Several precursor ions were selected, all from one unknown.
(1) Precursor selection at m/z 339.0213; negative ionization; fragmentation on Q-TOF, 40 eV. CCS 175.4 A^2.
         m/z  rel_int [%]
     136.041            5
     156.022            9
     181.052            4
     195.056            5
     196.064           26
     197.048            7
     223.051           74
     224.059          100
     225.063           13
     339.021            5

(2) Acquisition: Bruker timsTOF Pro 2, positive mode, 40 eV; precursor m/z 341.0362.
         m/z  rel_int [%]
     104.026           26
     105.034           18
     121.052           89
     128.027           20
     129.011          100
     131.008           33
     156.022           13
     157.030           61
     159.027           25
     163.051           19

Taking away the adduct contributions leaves 340.0286 from 339.0213 as [M-H]-, 340.0289 from 341.0362 as [M+H]+.
Formula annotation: C14H13ClN2O4S. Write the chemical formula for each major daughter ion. from the [M-H]- precursor, 156.022 C7H7ClNO-. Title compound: 4-[(2-chloro-5-methoxyphenyl)sulfamoyl]benzamide. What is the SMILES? COc1ccc(Cl)c(NS(=O)(=O)c2ccc(C(N)=O)cc2)c1.
